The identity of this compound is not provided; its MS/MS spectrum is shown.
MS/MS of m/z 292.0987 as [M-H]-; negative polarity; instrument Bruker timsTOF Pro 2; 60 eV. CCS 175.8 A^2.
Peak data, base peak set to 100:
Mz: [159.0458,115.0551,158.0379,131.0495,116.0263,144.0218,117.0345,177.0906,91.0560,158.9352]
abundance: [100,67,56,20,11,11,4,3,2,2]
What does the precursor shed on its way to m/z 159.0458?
C8H7NO
Predicted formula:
C18H15NO3
Proposed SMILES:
Cc1ccc(NC(=O)c2cc(=O)c3cc(C)ccc3o2)cc1
